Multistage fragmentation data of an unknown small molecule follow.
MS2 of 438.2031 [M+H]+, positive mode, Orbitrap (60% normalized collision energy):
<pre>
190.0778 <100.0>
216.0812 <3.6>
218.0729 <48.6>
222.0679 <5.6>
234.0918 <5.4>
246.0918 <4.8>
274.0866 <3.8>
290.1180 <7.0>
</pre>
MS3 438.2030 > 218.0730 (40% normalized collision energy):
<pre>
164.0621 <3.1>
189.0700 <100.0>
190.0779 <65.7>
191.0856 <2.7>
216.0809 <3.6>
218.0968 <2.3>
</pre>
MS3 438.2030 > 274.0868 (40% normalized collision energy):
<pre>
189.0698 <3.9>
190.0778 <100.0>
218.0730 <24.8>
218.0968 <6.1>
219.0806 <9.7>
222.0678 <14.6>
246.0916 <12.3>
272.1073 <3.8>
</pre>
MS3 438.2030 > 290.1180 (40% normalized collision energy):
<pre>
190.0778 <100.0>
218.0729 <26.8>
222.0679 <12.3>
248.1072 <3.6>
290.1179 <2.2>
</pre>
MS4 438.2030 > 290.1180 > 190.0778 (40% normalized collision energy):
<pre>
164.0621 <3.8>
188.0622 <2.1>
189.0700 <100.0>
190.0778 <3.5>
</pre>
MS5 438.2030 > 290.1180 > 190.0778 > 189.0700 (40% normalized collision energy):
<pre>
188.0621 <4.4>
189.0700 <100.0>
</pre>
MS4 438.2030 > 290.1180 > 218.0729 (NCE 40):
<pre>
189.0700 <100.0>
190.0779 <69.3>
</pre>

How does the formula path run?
C24H28N3O5+ -(C8H18N3O4)-> C16H10O+
C24H28N3O5+ -(C6H16N2O3)-> C18H12NO2+
C24H28N3O5+ -(C5H12N2O3)-> C19H16NO2+ -(C4H6NO2)-> C15H10+ -(H)-> C15H9+
C24H28N3O5+ -(C5H12N2O3)-> C19H16NO2+ -(C3H6NO)-> C16H10O+
formula: C24H27N3O5
smiles: CC(O)C(NC(=O)c1ccc(C#Cc2ccc(CN3CCOCC3)cc2)cc1)C(=O)NO
